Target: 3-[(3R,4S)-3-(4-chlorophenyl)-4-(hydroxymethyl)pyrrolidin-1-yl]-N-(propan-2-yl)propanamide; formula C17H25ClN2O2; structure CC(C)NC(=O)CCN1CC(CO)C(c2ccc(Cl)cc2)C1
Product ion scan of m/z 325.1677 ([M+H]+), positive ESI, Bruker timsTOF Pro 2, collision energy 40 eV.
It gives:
intense, >30%: 194.074	224.084 | moderate, 5-30%: 125.016	151.031	163.031	165.047	168.058	206.074 | faint, <5%: 127.055	128.062	129.070	130.078	142.078	159.105	177.047	181.042
